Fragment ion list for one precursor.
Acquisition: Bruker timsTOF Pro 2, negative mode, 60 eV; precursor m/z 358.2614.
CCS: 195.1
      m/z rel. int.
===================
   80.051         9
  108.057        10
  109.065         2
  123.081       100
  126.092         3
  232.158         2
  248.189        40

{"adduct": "[M-H]-", "neutral_mass": "359.2685", "precursor_ion": "C20H32N5O-", "fragments": "248.189 C13H22N5-, 123.081 C8H11O-, 108.057 C5H6N3-, 80.051 C5H6N-", "formula": "C20H33N5O", "rdbe": "7", "groups": "amide; tertiary amine; piperidine; piperazine", "smiles": "CC(C)c1nc(CN2C3CCCC2CN(C(=O)CCC2(C)CC2)C3)n[nH]1"}
